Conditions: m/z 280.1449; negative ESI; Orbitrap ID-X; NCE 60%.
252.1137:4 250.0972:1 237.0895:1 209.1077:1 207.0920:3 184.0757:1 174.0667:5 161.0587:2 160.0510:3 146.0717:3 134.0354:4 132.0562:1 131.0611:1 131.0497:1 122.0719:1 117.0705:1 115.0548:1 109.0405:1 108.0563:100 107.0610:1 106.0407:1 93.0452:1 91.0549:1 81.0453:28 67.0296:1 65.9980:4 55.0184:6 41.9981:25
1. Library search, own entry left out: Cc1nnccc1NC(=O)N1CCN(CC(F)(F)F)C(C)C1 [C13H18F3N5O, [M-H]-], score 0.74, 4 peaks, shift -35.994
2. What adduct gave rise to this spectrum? [M-H]-
3. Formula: C17H19N3O
4. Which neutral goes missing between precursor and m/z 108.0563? C12H12O
5. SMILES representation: Cc1ncc(NC(=O)C2(Cc3ccccc3)CCC2)cn1
